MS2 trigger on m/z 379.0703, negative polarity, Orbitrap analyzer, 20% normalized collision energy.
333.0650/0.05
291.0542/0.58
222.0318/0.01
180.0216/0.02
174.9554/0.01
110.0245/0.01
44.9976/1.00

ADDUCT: [M+HCOO]-
FORMULA: C16H15ClN2O4
FRAGMENTS: 333.0650 C16H14ClN2O4-; 291.0542 C14H12ClN2O3-
NEUTRAL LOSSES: CH2O2 (formic acid from the adduct) to 333.0650
SMILES: O=C(NCCN1Cc2cc(Cl)ccc2OCC1=O)c1ccoc1
